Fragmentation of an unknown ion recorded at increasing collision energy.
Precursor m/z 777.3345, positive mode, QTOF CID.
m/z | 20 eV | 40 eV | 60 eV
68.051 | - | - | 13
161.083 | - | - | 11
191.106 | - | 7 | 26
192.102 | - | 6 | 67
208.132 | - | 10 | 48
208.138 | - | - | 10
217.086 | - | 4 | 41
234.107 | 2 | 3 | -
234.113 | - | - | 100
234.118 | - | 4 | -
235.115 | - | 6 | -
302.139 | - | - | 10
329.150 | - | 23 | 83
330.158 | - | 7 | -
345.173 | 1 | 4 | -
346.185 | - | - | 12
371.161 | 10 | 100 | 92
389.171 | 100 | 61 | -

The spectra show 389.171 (C20H25N2O6+) as the strongest signal at low energy, with 234.113 (C13H16NO3+) taking its place at high energy.
Adduct: [2M+H]+
Fragments: 389.171 C20H25N2O6+, 371.161 C20H23N2O5+, 329.150 C18H21N2O4+, 302.139 C17H20NO4+, 234.113 C13H16NO3+, 217.086 C13H13O3+, 208.132 C12H18NO2+, 192.102 C11H14NO2+
Formula: C20H24N2O6
Smiles: COc1cc2c(cc1OC)C(CC(=O)O)N(C(=O)Cc1c(C)noc1C)CC2
